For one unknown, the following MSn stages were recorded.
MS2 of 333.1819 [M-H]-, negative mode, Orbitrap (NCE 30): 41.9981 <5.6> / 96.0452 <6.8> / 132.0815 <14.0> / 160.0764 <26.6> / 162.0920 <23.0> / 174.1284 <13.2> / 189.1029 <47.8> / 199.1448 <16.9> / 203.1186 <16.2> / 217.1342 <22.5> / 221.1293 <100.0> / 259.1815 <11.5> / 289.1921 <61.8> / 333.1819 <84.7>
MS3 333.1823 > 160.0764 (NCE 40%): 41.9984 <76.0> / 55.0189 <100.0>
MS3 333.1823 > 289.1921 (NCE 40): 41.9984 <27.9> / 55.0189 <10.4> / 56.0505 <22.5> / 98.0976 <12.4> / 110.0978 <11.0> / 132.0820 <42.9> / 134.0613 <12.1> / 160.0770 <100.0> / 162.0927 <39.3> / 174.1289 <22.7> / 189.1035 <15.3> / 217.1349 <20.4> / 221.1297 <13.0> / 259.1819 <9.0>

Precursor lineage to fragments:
C18H25N2O4- -(C8H15NO3)-> C10H10NO-
C18H25N2O4- -(CO2)-> C17H25N2O2-
FORMULA	C18H26N2O4
SMILES	CC(C)C1CN(C(C)C(=O)NCc2ccc(C(=O)O)cc2)CCO1
